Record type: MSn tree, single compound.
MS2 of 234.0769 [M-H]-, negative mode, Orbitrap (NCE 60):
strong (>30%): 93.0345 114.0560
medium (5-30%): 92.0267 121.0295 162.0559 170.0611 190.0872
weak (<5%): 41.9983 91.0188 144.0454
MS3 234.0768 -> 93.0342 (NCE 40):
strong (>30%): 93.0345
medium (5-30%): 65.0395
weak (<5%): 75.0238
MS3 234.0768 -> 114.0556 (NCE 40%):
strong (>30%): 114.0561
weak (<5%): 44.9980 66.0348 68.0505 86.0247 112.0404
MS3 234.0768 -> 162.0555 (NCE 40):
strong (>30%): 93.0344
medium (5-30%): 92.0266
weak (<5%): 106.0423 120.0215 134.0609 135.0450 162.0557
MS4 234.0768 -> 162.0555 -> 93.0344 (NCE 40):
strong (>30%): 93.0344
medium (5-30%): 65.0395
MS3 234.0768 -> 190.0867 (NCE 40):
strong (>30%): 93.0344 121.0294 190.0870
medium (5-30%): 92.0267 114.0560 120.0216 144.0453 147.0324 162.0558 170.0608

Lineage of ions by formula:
C12H12NO4- -(C6H7NO3)-> C6H5O-
C12H12NO4- -(C7H4O2)-> C5H8NO2-
C12H12NO4- -(C3H4O2)-> C9H8NO2- -(C3H3NO)-> C6H5O-
C12H12NO4- -(CO2)-> C11H12NO2-
Question: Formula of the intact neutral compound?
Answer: C12H13NO4
Question: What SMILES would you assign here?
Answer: O=C(O)C1CCCN1C(=O)c1ccccc1O
